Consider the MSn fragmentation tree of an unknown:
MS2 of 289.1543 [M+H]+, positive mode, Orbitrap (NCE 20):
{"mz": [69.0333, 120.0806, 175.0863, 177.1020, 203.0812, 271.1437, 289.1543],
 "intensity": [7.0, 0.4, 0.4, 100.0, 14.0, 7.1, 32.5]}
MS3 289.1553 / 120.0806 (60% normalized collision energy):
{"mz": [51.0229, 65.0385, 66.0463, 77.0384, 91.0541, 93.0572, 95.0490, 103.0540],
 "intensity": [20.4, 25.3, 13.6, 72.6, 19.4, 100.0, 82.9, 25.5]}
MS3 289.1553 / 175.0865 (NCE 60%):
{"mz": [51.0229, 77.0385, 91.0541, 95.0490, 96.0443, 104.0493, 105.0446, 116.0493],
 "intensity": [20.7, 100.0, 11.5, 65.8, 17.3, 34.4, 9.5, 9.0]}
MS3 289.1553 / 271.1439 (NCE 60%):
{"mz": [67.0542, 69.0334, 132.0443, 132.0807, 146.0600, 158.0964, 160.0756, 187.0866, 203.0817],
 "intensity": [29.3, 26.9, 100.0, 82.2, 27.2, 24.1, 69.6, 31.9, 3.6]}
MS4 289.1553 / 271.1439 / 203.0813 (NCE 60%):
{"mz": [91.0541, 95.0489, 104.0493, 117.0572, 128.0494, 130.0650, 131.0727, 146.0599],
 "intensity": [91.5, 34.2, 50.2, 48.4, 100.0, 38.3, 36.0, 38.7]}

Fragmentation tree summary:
C16H21N2O3+, minus C8H11NO3 gives C8H10N+
C16H21N2O3+, minus C6H10O2 gives C10H11N2O+
C16H21N2O3+, minus H2O gives C16H19N2O2+, minus C5H8 gives C11H11N2O2+
FORMULA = C16H20N2O3
SMILES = CC1OCCC1C(=O)Nc1ccc2c(c1)C(=O)N(C)CC2
